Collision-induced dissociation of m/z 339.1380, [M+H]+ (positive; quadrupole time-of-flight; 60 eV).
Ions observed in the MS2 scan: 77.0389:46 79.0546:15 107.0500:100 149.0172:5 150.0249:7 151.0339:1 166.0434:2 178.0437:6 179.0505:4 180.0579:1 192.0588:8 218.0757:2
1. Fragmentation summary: 107.0500 C7H7O+, 79.0546 C6H7+, 77.0389 C6H5+
2. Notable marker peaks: 77.0389 = phenyl
3. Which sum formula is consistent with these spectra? C16H22N2O4S
4. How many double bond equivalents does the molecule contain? 7
5. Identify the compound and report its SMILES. O=C(C1CCS(=O)(=O)C1)N1CCN(Cc2cccc(O)c2)CC1
